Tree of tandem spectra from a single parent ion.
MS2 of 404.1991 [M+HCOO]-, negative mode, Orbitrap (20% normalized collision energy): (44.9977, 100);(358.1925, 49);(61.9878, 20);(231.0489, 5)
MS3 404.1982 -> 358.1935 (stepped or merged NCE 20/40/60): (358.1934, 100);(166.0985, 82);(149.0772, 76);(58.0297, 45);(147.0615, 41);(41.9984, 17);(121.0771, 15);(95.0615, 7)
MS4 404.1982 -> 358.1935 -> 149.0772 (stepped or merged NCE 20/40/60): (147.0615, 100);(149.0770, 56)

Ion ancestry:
C21H27FN3O4- -(CH2O2)-> C20H25FN3O2- -(C10H15N3O2)-> C10H10F-
Question: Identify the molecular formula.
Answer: C20H26FN3O2
Question: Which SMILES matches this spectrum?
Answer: n1[nH]c(C)c(CCC(=O)N2CCC(CO)(Cc3ccc(F)cc3)C2)c1C
